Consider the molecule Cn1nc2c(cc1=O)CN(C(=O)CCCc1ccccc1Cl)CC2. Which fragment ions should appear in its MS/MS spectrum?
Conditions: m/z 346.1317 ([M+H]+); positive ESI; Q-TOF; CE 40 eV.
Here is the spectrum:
strong (>30%): 125.016 [C7H6Cl+] 166.098 [C8H12N3O+]
medium (5-30%): 346.132 [C18H21ClN3O2+] 164.083 [C8H10N3O+] 135.056 [C7H7N2O+] 165.089 121.076 [C7H9N2+] 138.103 [C7H12N3+] 181.042 [C10H10ClO+] 137.071 [C7H9N2O+] 149.072 [C8H9N2O+] 109.076 [C6H9N2+] 107.061 [C6H7N2+] 108.045 [C6H6NO+]
